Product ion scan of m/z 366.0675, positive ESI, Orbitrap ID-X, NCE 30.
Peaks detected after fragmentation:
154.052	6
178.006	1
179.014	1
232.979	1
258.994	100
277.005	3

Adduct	[M+H]+
Precursor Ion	C16H17ClN3O3S+
Fragments	258.994 C9H8ClN2O3S+
Formula	C16H16ClN3O3S
Groups	lactam; aniline nitrogen; sulfonamide; benzene ring; aryl chloride
Smiles	Cc1ccccc1N1C(=O)c2cc(S(N)(=O)=O)c(Cl)cc2NC1C
Name	BIDD:GT0410
